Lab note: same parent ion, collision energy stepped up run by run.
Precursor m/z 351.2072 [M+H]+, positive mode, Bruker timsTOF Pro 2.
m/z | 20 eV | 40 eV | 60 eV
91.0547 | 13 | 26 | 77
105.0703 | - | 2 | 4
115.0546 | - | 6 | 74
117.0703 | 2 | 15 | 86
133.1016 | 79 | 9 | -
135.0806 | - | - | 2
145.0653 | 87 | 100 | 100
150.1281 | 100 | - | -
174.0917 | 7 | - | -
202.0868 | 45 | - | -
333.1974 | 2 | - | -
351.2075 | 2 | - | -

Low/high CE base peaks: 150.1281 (C10H16N+) / 145.0653 (C10H9O+).
Determine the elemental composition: C22H26N2O2. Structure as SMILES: CC(NC(=O)CNC(=O)c1ccc2c(c1)CCC2)C(C)c1ccccc1.
